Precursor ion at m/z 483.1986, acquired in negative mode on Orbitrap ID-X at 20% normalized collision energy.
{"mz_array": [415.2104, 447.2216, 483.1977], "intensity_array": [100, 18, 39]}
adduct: [M+Cl]-
formula: C21H36O10
neutral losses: ClH (hydrogen chloride) to 447.2216
smiles: CC(C)=CCCC(C)=CCOC1OC(COC2OCC(O)(CO)C2O)C(O)C(O)C1O
main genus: Hypoxis
